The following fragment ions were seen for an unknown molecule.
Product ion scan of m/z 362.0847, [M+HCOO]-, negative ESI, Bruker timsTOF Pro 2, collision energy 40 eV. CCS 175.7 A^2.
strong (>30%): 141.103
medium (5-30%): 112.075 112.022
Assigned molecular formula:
C12H19N3O3S2
Proposed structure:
CC(=O)NC1CCN(S(=O)(=O)c2sc(C)nc2C)CC1
Best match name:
N-{1-[(2,4-dimethyl-1,3-thiazol-5-yl)sulfonyl]piperidin-4-yl}acetamide
